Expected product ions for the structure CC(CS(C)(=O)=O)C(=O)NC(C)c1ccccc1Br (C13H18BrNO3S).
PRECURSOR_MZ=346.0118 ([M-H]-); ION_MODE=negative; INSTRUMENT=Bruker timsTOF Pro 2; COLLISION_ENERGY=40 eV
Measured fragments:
(78.9860; 1000) [CH3O2S-]
(78.9178; 719) [Br-]
(63.9616; 138) [O2S-]
